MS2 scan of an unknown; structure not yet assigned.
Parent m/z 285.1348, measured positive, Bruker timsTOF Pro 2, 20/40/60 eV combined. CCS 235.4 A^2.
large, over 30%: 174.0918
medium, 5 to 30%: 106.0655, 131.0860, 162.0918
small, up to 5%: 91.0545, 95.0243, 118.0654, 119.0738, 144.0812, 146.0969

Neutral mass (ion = [M+H]+): 285.1348 - 1.0073 = 284.1275 Da.
A 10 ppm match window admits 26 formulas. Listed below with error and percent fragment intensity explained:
C15H16N4O2 +0.7 ppm, 98%
C12H17FN4O3 -3.3 ppm, 98%
C13H21N2O3P -5.1 ppm, 100%
C8H13FN10O +6.1 ppm, 98%
Fragment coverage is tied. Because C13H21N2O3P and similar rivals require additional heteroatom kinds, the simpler C15H16N4O2 is chosen (+0.7 ppm; RDBE 10).
Reading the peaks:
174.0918 C11H12NO+, loss of C4H5N3O
162.0918 C10H12NO+, loss of C5H5N3O
131.0860 C10H11+, loss of C5H6N4O2
119.0738 C8H9N+, loss of C7H8N3O2
106.0655 C7H8N+, loss of C8H9N3O2
Fragment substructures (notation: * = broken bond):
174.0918 *Cc1ccc(N2CCCC2=O)cc1
162.0918 *c1ccc(N2CCCC2=O)cc1
106.0655 *NCc1ccc(*)cc1
These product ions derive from O=C(NCc1ccc(N2CCCC2=O)cc1)c1cc[nH]n1, molecular formula C15H16N4O2.
